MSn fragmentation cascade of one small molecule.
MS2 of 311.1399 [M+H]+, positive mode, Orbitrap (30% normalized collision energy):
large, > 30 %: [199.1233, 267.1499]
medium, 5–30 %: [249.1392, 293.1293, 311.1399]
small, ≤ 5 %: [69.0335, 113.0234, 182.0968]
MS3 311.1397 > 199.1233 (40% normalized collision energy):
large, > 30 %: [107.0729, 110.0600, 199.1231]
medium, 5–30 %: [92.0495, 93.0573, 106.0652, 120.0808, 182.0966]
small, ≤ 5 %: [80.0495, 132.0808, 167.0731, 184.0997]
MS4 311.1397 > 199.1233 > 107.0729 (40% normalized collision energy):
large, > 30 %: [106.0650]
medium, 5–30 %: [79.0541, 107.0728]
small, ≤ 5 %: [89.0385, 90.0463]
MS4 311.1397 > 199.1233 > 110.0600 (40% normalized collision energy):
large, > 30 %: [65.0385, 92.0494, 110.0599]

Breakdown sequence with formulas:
C18H19N2O3+ -(C5H4O3)-> C13H15N2+ -(C6H6N)-> C7H9N+
- Anyone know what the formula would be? C18H18N2O3
- Tentative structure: Cc1ccc(Cc2ccccn2)cc1NC(=O)C1(C(=O)O)CC1
